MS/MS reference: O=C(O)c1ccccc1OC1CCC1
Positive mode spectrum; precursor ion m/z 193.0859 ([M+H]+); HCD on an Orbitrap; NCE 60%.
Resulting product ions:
{mz 151.039 intens 3 = C8H7O3+ / mz 121.028 intens 14 = C7H5O2+ / mz 111.044 intens 3 = C6H7O2+ / mz 105.033 intens 6 = C7H5O+ / mz 95.049 intens 6 = C6H7O+ / mz 93.033 intens 3 = C6H5O+ / mz 91.054 intens 3 = C7H7+ / mz 77.038 intens 3 = C6H5+ / mz 65.038 intens 22 = C5H5+ / mz 55.054 intens 100 = C4H7+ / mz 53.038 intens 10 = C4H5+}
